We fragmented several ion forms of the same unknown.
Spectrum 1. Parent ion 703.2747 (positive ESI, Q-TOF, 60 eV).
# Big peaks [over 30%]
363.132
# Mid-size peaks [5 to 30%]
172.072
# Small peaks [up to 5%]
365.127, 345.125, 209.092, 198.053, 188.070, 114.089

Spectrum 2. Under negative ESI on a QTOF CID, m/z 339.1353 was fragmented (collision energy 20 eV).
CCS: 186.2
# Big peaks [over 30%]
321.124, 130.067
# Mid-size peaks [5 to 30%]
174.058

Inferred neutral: 340.1427 from 703.2747 as [2M+Na]+; 340.1426 from 339.1353 as [M-H]-
formula	C19H20N2O4
fragments	from the [M-H]- precursor, 321.124 C19H17N2O3-; 174.058 C10H8NO2-; 130.067 C9H8N-
smiles	c1cccc2c1CC(O)C2NC(=O)NCCc1ccc2c(c1)OCO2
name	1-[2-(1,3-dioxaindan-5-yl)ethyl]-3-[(1S,2R)-2-hydroxy-2,3-dihydro-1H-inden-1-yl]urea
